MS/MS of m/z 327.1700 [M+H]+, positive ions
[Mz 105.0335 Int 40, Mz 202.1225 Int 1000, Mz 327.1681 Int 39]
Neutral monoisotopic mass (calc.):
326.1630
Molecular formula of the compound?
C19H22N2O3
Key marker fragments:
105.0335 = benzoyl
What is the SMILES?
COc1cccc(OCC2CCCN(C(=O)c3ccccc3)C2)n1
Which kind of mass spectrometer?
Orbitrap ID-X
Which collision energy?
15% (normalized)
